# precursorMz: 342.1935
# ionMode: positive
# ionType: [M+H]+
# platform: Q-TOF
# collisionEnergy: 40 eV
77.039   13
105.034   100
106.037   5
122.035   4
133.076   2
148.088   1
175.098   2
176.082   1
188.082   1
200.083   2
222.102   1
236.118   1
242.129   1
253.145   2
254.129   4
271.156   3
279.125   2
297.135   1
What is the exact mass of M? 341.1852. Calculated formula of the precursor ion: C18H24N5O2+. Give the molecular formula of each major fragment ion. 122.035 C5H4N3O+, 105.034 C7H5O+, 77.039 C6H5+. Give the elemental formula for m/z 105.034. C7H5O+. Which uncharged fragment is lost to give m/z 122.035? C13H20N2O. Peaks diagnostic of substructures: 105.034 = benzoyl; 77.039 = phenyl. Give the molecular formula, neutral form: C18H23N5O2. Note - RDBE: 10. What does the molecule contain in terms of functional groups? amide; urea; benzene ring; piperidine; pyrazole. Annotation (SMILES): [nH]1cc(NC(=O)c2ccccc2)c(C2CCCN(C(=O)NCC)C2)n1.
